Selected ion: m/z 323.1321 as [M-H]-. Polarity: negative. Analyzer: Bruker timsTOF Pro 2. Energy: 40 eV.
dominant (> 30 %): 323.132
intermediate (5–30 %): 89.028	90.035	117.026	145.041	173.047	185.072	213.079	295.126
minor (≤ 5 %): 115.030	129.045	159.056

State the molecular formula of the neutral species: C18H17FN4O. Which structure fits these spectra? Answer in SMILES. [nH]1nnc2cc(C(=O)N3CCC(Cc4ccc(F)cc4)C3)ccc12. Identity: 5-{3-[(4-fluorophenyl)methyl]pyrrolidine-1-carbonyl}-1H-1,2,3-benzotriazole.
